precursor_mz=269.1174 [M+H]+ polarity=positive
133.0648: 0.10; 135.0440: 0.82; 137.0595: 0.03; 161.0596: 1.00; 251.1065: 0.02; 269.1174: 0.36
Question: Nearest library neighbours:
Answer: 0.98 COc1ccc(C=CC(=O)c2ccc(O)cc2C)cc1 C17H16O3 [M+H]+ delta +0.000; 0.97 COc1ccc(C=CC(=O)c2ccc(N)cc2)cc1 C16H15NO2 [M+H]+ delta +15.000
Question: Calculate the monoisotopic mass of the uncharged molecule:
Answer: 268.1099
Question: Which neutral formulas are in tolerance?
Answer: C17H16O3 (+0.7 ppm), C10H22ClN2O2P (-2.3 ppm), C14H17FO4 (-3.6 ppm); 13 CHNOPSFCl formulas within 5 ppm
Question: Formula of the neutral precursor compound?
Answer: C17H16O3
Question: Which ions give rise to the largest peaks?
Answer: 161.0596 C10H9O2+, 135.0440 C8H7O2+, 133.0648 C9H9O+
Question: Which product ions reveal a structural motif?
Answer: 135.0440 = methylenedioxybenzyl or methoxybenzoyl
Question: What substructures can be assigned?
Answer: ketone; methoxy; benzene ring
Question: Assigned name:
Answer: 4,4'-Dimethoxychalcone
Question: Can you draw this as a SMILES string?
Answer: COc1ccc(C=CC(=O)c2ccc(OC)cc2)cc1
Question: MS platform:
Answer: Orbitrap ID-X
Question: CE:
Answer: NCE 30
